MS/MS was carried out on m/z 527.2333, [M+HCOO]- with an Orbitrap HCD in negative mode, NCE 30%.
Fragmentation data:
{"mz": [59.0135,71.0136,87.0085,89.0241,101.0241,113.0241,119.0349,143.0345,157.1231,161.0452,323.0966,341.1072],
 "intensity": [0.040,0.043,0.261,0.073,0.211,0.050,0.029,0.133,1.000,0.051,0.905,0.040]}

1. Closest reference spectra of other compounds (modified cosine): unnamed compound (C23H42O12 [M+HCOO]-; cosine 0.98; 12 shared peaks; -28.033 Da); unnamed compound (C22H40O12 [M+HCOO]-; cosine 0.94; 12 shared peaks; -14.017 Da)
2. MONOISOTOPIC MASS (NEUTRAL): 482.2363
3. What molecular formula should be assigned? C21H38O12
4. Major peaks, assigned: 323.0966 C12H19O10-; 161.0452 C6H9O5-; 157.1231 C9H17O2-; 143.0345 C6H7O4-; 113.0241 C5H5O3-; 101.0241 C4H5O3-; 89.0241 C3H5O3-; 87.0085 C3H3O3-
5. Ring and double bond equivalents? 3
6. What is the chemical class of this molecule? Lipids and lipid-like molecules > Saccharolipids
7. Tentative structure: O1C(CO)C(O)C(O)C(O)C1OC1OC(COC(=O)CCCCCC(C)C)C(O)C(O)C1O
